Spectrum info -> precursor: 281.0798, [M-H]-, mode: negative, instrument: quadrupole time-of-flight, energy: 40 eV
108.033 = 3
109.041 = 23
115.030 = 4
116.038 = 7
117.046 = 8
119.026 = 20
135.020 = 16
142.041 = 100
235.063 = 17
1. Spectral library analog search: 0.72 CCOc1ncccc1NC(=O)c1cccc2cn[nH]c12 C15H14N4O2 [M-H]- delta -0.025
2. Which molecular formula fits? C13H10N6O2
3. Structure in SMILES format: C(=O)(Nc1cnccc1O)c1cccc(-n2cnnn2)c1
